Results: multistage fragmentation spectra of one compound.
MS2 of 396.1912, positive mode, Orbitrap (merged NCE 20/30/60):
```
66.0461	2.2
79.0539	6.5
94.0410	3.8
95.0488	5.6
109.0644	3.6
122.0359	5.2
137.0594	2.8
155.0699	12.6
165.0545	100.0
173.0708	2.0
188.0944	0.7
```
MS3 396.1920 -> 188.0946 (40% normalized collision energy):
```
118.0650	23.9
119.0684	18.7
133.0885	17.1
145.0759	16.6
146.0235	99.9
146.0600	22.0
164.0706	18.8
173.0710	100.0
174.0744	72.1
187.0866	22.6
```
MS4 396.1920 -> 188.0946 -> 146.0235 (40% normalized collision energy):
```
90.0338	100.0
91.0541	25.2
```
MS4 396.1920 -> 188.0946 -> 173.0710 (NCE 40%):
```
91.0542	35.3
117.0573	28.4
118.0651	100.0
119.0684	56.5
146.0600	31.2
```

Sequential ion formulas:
C22H26N3O4+ -(C11H14NO3)-> C11H12N2O+ -(CH3)-> C10H9N2O+
Adduct	[M+H]+
Formula	C22H25N3O4
Class	Diazinanes / Piperazines
Smiles	COc1ccc(C(=O)N2CCN(c3ccc4c(c3)CCC(=O)N4)CC2)cc1OC
Name	vesnarinone
